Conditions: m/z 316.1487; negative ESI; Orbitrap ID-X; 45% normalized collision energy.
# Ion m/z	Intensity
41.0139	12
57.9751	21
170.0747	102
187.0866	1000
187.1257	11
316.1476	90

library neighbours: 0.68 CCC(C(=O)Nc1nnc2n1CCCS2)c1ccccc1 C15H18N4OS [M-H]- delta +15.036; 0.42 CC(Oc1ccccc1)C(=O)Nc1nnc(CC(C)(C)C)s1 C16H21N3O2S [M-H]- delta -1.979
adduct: [M-H]-
candidate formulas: C17H23N3OS (-0.7 ppm), C12H26F2NO4P (-2.4 ppm), C14H21F2N3O3 (+2.8 ppm), C12H23F4N3S (+3.5 ppm), C14H24FN3O2S (-4.3 ppm); 14 CHNOPSFCl formulas within 5 ppm
formula: C17H23N3OS
groups: amide, benzene ring
smiles: CC(C)(C)Cc1nnc(NC(=O)CCCc2ccccc2)s1
